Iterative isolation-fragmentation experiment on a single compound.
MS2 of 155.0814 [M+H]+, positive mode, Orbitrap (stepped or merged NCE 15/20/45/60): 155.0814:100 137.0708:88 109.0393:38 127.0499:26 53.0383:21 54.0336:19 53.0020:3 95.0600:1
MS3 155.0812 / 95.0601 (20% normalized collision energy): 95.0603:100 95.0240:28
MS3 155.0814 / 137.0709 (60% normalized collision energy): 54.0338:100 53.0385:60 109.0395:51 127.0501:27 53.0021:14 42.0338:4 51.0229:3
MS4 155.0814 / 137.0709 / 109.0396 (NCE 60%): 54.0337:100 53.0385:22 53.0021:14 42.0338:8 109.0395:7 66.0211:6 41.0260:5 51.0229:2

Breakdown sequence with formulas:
C7H11N2O2+, minus C2H4O2 gives C5H7N2+
C7H11N2O2+, minus H2O gives C7H9N2O+, minus C2H4 gives C5H5N2O+
Deduce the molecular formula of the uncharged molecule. C7H10N2O2. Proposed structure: CCn1nc(C(=O)O)cc1C.
